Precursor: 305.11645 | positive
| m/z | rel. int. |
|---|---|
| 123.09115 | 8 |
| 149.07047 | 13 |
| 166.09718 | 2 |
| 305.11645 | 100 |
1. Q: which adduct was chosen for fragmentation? [M+H]+
2. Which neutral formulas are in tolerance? C15H17ClN4O (+0.3 ppm), C12H20N2O5S (-0.4 ppm), C12H17F5O3 (-2.0 ppm), C11H18FN4O3P (-2.9 ppm), C13H16N6OS (-4.8 ppm); 25 CHNOPSFCl formulas within 5 ppm
3. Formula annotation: C15H17ClN4O
4. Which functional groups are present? amide, pyridine, imidazole, aryl chloride
5. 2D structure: CC(NC(=O)c1cnc2n1CCCC2)c1ccc(Cl)cn1
6. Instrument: Orbitrap ID-X
7. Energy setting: NCE 20%
